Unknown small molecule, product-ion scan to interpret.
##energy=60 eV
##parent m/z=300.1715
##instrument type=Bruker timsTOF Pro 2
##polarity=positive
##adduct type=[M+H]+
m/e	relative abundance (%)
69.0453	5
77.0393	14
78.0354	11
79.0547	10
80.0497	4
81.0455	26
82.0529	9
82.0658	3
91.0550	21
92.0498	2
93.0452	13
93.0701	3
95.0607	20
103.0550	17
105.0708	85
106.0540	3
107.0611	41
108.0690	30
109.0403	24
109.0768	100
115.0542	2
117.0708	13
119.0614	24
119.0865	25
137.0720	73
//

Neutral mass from [M+H]+: 300.1715 - 1.0073 = 299.1642 Da.
There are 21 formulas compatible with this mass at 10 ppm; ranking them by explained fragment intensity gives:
C14H22FN3O3 -1.0 ppm, 100%
C10H18FN9O +8.0 ppm, 100%
C17H21N3O2 +2.8 ppm, 97%
C14H25N3O2S -8.4 ppm, 97%
Candidate C17H21N3O2 preferred (+2.8 ppm, RDBE 9); candidates such as C14H22FN3O3 achieve the same coverage only with more heteroatom kinds.
Fragments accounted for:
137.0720 C7H9N2O+, loss of C10H13NO
109.0768 C6H9N2+, loss of C11H13NO2
108.0690 C6H8N2+, loss of C11H14NO2
107.0611 C6H7N2+, loss of C11H15NO2
105.0708 C8H9+, loss of C9H13N3O2
Candidate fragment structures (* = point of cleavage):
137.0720 *C1(c2ncc[nH]2)CCOC1
105.0708 *Cc1ccccc1C
Identified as Cc1ccccc1CCC(=O)NC1(c2ncc[nH]2)CCOC1 (molecular formula C17H21N3O2).
Can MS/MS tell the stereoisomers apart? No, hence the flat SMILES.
